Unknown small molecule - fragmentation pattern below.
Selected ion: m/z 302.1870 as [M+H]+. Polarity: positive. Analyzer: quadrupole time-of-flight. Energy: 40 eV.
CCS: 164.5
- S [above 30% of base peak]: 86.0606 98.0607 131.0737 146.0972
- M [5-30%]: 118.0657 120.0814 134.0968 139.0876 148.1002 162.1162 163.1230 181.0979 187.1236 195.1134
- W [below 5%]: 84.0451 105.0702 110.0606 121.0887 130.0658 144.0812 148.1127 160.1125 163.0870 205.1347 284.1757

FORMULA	C17H23N3O2
NAME	6-[2-(1-methyl-2,3,4,5-tetrahydro-1H-1,4-benzodiazepin-4-yl)-2-oxoethyl]piperidin-2-one
SMILES	CN1CCN(C(=O)CC2CCCC(=O)N2)Cc2ccccc21
